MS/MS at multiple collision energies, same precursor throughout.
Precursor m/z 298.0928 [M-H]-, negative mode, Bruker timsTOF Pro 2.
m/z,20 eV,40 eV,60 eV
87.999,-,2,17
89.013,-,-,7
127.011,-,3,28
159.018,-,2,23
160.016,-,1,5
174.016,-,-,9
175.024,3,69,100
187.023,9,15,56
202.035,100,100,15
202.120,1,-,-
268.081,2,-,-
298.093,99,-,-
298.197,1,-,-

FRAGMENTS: 202.035 C6H3F3N5-; 187.023 C6H2F3N4-
FORMULA: C12H12F3N5O
SMILES: c1(NC2C=CC(CO)C2)ccc2nnc(C(F)(F)F)n2n1
